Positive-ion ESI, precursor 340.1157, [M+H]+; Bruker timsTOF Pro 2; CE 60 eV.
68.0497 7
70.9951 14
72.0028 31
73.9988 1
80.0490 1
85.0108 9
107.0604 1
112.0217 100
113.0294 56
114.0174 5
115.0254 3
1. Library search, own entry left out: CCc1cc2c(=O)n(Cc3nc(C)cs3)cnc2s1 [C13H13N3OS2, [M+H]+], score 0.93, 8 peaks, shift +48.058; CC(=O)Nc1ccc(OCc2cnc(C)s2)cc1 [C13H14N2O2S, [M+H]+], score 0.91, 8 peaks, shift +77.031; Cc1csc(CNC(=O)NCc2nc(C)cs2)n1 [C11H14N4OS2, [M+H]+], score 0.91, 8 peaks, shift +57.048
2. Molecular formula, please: C15H21N3O2S2
3. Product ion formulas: 113.0294 C5H7NS+, 112.0217 C5H6NS+
4. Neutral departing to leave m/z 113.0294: C10H15N2O2S
5. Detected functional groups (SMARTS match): sulfone; pyridine; thiazole
6. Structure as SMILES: S(=O)(=O)(c1ccc(N(C)Cc2nc(C)cs2)cn1)C(C)(C)C
